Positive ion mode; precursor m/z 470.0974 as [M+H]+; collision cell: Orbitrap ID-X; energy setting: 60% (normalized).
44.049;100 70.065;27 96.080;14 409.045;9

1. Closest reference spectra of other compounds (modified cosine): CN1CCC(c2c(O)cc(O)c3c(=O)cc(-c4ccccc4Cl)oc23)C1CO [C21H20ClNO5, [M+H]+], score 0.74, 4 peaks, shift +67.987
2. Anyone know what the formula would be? C22H19ClF3NO5
3. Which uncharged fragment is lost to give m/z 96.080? C16H10ClF3O5
4. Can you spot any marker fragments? 70.065 = pyrrolinium (proline/pyrrolidine immonium)
5. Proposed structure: CN1CCC(c2c(O)cc(O)c3c(=O)cc(-c4ccc(C(F)(F)F)cc4Cl)oc23)C1CO
6. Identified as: Voruciclib
